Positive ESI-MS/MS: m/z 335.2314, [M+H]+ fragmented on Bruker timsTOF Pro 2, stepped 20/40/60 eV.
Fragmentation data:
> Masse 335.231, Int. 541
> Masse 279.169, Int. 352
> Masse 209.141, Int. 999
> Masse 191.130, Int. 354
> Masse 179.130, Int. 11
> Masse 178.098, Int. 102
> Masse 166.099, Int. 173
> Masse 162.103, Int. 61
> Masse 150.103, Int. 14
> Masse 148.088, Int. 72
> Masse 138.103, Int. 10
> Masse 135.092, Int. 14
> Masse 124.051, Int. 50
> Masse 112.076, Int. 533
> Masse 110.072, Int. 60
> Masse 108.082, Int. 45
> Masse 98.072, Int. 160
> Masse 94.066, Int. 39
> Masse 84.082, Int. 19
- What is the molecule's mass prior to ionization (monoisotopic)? 334.2230
- Assign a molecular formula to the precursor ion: C15H27N8O+
- Peak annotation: 279.169 C11H19N8O+; 209.141 C10H17N4O+; 191.130 C10H15N4+; 166.099 C8H12N3O+; 112.076 C6H10NO+
- Which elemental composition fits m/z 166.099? C8H12N3O+
- Candidate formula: C15H26N8O
- What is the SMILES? Cn1cnnc1CC1(O)CCCN(Cc2nnnn2C(C)(C)C)C1
